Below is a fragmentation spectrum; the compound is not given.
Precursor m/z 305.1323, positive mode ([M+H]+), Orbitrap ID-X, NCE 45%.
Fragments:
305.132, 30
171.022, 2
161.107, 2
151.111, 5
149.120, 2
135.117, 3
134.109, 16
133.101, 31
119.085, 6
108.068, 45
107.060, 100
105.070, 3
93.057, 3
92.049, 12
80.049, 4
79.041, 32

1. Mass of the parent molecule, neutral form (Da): 304.1245
2. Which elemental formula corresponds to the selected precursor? C16H21N2O2S+
3. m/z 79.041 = C5H5N+
4. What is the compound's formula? C16H20N2O2S
5. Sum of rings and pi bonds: 8
6. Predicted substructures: sulfonamide, benzene ring, pyridine
7. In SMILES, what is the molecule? Cc1cc(S(=O)(=O)NCc2cccnc2)c(C)c(C)c1C
